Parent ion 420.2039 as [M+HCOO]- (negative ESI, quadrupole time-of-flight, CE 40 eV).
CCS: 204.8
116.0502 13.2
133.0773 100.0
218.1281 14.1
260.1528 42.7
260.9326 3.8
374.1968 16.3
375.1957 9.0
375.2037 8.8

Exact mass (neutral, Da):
375.2059
Empirical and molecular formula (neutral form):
C22H25N5O
Suggested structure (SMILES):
O=C(NCCc1cnc(C2CC2)nc1)N1CCCn2c(cc3ccccc32)C1
